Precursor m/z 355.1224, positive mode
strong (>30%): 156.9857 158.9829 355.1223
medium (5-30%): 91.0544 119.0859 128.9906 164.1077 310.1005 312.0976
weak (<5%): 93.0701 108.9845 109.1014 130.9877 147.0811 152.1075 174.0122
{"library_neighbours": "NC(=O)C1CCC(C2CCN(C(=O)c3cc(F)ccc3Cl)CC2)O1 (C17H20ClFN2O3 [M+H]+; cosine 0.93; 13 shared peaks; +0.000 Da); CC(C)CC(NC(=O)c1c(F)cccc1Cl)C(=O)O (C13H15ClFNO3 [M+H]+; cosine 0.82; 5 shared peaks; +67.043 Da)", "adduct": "[M+H]+", "neutral_mass": "354.1146", "formula": "C17H20ClFN2O3", "fragments": "310.1005 C16H18ClFNO2+, 174.0122 C7H6ClFNO+, 156.9857 C7H3ClFO+, 128.9906 C6H3ClF+, 119.0859 C9H11+, 93.0701 C7H9+, 91.0544 C7H7+", "neutral_losses": "CH3NO (formamide (or NH3 + CO)) to 310.1005", "smiles": "NC(=O)C1CCC(C2CCN(C(=O)c3c(F)cccc3Cl)CC2)O1", "instrument": "Bruker timsTOF Pro 2", "collision_energy": "20/40/60 eV combined", "ccs": "170.3"}
